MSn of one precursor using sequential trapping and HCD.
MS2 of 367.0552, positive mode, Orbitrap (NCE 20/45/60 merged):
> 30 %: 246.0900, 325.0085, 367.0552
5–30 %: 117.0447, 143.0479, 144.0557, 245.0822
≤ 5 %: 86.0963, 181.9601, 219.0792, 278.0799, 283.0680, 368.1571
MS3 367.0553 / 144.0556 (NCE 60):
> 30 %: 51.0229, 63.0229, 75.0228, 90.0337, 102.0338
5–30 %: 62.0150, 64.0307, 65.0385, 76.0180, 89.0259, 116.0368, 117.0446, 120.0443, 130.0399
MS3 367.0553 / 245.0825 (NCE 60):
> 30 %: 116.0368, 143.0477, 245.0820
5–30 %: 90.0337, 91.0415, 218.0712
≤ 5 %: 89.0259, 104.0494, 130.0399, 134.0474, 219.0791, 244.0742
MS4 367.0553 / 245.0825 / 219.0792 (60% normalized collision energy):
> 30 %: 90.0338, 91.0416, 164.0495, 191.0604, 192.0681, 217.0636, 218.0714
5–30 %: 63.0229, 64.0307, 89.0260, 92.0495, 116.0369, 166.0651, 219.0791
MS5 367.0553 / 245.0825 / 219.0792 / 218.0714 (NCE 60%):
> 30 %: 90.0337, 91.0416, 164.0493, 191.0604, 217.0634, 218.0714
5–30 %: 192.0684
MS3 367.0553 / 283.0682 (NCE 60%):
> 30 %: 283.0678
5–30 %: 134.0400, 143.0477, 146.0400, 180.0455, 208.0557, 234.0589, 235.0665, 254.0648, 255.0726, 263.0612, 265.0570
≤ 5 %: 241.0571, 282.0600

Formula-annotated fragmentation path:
C18H16BrN4+, minus C3H7Br gives C15H9N4+, minus CN gives C14H9N3+, minus H gives C14H8N3+
Q: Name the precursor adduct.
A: [M+H]+
Q: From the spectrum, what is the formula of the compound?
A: C18H15BrN4
Q: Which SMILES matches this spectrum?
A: CCCn1c(-c2ccc(Br)cc2)nc2nc3ccccc3nc21
